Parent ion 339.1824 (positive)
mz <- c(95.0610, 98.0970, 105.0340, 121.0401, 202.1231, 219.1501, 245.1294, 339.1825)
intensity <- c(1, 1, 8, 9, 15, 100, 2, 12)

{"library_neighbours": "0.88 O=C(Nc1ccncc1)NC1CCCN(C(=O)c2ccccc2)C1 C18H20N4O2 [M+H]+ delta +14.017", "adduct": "[M+H]+", "formula": "C19H22N4O2", "fragments": "219.1501 C13H19N2O+, 202.1231 C13H16NO+, 121.0401 C6H5N2O+, 105.0340 C7H5O+", "diagnostic_ions": "105.0340 = benzoyl", "smiles": "O=C(NCC1CCCCN1C(=O)Nc1cccnc1)c1ccccc1", "instrument": "Bruker timsTOF Pro 2", "collision_energy": "20 eV", "ccs": "187.5"}
